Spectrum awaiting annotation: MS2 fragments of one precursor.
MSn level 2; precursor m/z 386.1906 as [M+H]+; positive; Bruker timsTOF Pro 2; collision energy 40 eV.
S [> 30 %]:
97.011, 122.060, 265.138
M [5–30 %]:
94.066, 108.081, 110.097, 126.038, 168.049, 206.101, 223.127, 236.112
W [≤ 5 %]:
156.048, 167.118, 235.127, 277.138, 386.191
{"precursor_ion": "C21H28N3O2S+", "formula": "C21H27N3O2S", "rdbe": "10", "groups": "amide, phenol, tertiary amine, pyridine, piperidine, thiophene", "smiles": "C(C)(=O)N(Cc1ccsc1)C1CC12CCN(Cc1nc(C)ccc1O)CC2", "name": "N-{6-[(3-hydroxy-6-methylpyridin-2-yl)methyl]-6-azaspiro[2.5]octan-1-yl}-N-[(thiophen-3-yl)methyl]acetamide"}
